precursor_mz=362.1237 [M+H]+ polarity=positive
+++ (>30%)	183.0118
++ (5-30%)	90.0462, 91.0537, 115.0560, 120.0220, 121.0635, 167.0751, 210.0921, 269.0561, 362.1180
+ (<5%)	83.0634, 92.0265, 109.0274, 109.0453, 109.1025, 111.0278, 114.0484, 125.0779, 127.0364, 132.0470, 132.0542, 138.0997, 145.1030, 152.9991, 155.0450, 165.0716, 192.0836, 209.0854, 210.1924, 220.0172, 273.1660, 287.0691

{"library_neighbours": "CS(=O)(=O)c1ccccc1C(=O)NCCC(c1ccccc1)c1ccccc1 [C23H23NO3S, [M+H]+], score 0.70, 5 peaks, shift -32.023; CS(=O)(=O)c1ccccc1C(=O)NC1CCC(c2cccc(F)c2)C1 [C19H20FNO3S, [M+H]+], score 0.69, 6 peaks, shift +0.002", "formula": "C16H21F2NO4S", "fragments": "121.0635 C8H9O+; 91.0537 C7H7+; 90.0462 C7H6+", "smiles": "C1CCCC(C(=O)O)C(NS(=O)(=O)c2ccc(C(F)F)cc2)CC1", "instrument": "Bruker timsTOF Pro 2", "collision_energy": "20/40/60 eV combined", "ccs": "258.0"}
